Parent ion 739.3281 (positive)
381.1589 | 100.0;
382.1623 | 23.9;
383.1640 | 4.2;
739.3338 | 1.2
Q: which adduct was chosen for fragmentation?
[2M+Na]+
Write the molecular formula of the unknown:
C20H23FN2O3
Note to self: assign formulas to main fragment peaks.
381.1589 C20H23FN2NaO3+
Instrument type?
Bruker timsTOF Pro 2
Which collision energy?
20 eV
Collision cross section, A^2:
277.8
